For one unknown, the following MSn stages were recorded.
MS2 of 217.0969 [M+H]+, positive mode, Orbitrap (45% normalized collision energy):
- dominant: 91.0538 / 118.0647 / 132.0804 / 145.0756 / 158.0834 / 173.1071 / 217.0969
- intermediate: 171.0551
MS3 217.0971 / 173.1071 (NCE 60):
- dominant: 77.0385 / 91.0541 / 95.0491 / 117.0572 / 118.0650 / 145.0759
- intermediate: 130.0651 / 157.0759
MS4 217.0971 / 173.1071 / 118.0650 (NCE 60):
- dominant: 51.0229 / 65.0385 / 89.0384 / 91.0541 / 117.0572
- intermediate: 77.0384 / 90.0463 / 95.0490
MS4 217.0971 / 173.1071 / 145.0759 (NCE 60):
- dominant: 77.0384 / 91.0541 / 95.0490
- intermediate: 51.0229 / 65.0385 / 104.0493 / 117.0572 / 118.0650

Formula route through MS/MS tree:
C12H13N2O2+, minus CO2 gives C11H13N2+, minus C3H5N gives C8H8N+
C12H13N2O2+, minus CO2 gives C11H13N2+, minus C2H4 gives C9H9N2+
Formula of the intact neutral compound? C12H12N2O2. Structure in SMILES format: CCc1c(C(=O)O)cnn1-c1ccccc1. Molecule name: 5-ethyl-1-phenyl-1H-pyrazole-4-carboxylic acid.
